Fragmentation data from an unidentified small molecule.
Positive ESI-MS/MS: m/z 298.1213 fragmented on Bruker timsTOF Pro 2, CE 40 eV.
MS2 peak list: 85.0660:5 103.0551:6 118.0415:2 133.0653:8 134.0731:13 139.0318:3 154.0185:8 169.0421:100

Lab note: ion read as [M+H]+, so M = 298.1213 - 1.0073 = 297.1140 Da.
Taking C15H20ClNO3 from the 32 candidates at 10 ppm (+2.9 ppm error, RDBE 6).
Product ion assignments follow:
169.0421 C9H10ClO+, loss of C6H11NO2
154.0185 C8H7ClO+, loss of C7H14NO2
133.0653 C9H9O+, loss of C6H12ClNO2
103.0551 C8H7+, loss of C7H14ClNO3
85.0660 C5H9O+, loss of C10H12ClNO2
The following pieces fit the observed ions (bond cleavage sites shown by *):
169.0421 *CCc1ccc(OC)cc1Cl
154.0185 *Cc1ccc(OC)cc1Cl
133.0653 *CCc1ccc(OC)cc1*
85.0660 *C1CCCOC1
Our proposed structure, COc1ccc(CCNC(=O)C2CCCOC2)c(Cl)c1, matches the formula C15H20ClNO3.
